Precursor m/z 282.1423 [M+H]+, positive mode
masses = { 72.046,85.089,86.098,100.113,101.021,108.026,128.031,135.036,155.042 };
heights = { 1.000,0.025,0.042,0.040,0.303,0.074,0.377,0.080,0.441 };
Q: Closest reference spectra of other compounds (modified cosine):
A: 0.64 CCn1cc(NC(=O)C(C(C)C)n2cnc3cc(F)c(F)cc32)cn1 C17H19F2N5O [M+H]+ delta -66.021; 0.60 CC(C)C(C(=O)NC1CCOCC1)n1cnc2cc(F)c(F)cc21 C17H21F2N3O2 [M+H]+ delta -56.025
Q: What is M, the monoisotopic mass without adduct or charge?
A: 281.1340
Q: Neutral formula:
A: C14H17F2N3O
Q: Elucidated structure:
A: CC(C)C(C(=O)N(C)C)n1cnc2cc(F)c(F)cc21
Q: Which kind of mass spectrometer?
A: Bruker timsTOF Pro 2
Q: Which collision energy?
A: 60 eV
